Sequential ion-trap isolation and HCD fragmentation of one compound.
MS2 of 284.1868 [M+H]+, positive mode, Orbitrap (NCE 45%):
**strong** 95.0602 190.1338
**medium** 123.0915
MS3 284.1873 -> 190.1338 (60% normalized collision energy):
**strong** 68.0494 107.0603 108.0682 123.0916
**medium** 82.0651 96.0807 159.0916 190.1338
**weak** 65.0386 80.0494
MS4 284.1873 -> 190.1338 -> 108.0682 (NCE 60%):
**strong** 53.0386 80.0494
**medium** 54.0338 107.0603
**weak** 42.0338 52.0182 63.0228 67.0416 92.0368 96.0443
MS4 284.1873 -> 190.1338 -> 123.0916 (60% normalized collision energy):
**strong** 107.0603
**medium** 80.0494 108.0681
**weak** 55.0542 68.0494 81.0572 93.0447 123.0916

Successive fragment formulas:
C16H22N5+ -(C5H6N2)-> C11H16N3+ -(C5H8N)-> C6H8N2+
1. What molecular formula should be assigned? C16H21N5
2. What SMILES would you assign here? Cc1[nH]ncc1CN(C)c1nc(C2CC2)nc2c1CCC2
